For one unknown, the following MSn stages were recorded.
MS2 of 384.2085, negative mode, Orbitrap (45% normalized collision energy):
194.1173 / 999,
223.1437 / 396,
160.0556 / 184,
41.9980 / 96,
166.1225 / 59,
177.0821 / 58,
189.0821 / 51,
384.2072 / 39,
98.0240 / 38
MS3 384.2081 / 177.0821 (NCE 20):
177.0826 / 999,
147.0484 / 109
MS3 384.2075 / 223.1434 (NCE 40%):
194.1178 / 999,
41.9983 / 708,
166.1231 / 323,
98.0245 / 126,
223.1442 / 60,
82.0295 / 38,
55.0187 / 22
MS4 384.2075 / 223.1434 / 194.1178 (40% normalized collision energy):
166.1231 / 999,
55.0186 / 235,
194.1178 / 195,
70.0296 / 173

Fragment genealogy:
C22H27FN3O2-, minus C12H17NO2 gives C10H10FN2-
- Precursor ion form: [M-H]-
- Candidate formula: C22H28FN3O2
- Translate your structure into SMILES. O=C(NC1CCCCCC1)C1CC(=O)N(CCc2c[nH]c3ccc(F)cc23)C1
